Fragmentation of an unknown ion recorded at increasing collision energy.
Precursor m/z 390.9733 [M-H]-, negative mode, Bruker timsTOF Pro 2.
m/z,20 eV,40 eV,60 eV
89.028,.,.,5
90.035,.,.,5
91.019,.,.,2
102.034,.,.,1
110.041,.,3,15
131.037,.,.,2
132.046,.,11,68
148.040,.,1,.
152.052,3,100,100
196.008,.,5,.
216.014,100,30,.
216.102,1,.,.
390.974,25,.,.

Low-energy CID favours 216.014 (C8H7FNO3S-), whereas high-energy CID favours 152.052 (C8H7FNO-).
Major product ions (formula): 216.014 C8H7FNO3S-, 152.052 C8H7FNO-, 110.041 C6H5FN-. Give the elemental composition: C14H11Cl2FN2O4S. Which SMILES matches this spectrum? CC(=O)Nc1cc(S(=O)(=O)Nc2cc(Cl)c(Cl)cc2O)ccc1F.
